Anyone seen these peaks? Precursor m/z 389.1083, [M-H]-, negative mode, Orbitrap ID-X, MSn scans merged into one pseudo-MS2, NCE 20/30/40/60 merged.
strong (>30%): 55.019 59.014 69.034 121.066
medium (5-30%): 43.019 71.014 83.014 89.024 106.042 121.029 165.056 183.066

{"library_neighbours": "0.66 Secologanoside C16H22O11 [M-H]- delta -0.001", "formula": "C16H22O11", "fragments": "121.066 C8H9O-, 106.042 C7H6O-, 69.034 C4H5O-, 59.014 C2H3O2-, 55.019 C3H3O-", "class": "Organooxygen compounds", "smiles": "C1(C)OC(=O)CC2C(C(=O)O)=COC(OC3OC(CO)C(O)C(O)C3O)C12", "main_family": "Oleaceae"}
